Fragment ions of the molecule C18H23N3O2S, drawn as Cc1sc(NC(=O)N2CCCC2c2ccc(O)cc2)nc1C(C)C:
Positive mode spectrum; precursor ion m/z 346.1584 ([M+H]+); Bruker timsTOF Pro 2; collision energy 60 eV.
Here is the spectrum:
tall:
142.0566 [C6H10N2S+]	157.0802 [C7H13N2S+]	141.0487 [C6H9N2S+]	107.0499 [C7H7O+]	115.0333 [C4H7N2S+]	127.0331	183.0594 [C8H11N2OS+]
medium:
91.0552 [C7H7+]	168.0356 [C7H8N2OS+]	132.0576	147.0812 [C10H11O+]	167.0281 [C7H7N2OS+]
Ion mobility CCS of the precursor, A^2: 184.0
